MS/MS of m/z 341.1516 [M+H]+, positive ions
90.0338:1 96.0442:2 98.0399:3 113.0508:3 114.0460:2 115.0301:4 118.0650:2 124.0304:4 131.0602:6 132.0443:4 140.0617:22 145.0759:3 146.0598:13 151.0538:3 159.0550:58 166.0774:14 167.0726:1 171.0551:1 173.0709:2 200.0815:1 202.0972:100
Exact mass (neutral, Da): 340.1448. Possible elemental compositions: C17H25FN2S2 (0.0 ppm), C17H17FN6O (-1.4 ppm), C12H26ClN4O3P (+3.6 ppm), C16H24N2O4S (-4.0 ppm); 29 CHNOPSFCl formulas within 5 ppm. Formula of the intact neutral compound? C17H17FN6O. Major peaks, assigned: 202.0972 C11H12N3O+; 166.0774 C8H9FN3+; 159.0550 C9H7N2O+; 140.0617 C6H7FN3+; 131.0602 C8H7N2+; 124.0304 C5H3FN3+. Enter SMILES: Cn1c(N2CCN(c3ncc(F)cn3)CC2)nc2ccccc2c1=O. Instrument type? Orbitrap ID-X. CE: NCE 60%.
